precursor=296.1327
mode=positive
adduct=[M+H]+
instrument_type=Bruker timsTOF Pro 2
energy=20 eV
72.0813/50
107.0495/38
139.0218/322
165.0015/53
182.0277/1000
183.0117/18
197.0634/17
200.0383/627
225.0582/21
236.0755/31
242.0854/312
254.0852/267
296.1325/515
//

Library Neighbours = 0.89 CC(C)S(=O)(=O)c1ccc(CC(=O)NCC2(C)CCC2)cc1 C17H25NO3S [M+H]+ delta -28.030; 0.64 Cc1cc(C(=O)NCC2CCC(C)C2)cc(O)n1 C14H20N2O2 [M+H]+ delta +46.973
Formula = C15H21NO3S
Fragments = 200.0383 C8H10NO3S+; 182.0277 C8H8NO2S+; 139.0218 C7H7OS+
Smiles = C=CC(C)NC(=O)Cc1ccc(S(=O)(=O)C(C)C)cc1
